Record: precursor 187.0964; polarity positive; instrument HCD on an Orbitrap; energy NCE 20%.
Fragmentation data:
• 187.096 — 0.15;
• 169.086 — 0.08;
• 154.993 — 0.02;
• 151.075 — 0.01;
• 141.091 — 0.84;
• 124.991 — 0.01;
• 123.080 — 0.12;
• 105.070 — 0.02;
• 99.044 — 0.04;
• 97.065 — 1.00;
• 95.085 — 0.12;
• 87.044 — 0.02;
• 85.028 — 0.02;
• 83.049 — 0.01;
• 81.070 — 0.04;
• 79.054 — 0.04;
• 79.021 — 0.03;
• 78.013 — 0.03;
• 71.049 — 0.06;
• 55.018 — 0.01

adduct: [M+H]+
neutral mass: 186.0892
precursor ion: C9H15O4+
formula: C9H14O4
rdbe: 3
smiles: O=C(O)C1CCC(C2CCCO2)O1
